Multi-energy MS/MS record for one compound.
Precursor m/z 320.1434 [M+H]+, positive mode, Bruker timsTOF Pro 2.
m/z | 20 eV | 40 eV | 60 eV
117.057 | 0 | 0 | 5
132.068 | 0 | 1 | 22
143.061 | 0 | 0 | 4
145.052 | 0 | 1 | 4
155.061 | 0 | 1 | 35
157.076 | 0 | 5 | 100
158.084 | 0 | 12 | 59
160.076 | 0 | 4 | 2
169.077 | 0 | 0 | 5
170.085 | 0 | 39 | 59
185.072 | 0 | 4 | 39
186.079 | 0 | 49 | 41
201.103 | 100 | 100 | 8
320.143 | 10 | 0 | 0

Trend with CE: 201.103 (C12H13N2O+) dominant early, 157.076 (C10H9N2+) dominant late.
FORMULA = C16H21N3O2S
SMILES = COc1ccc(C(NC(=O)CCSC)c2nccn2C)cc1
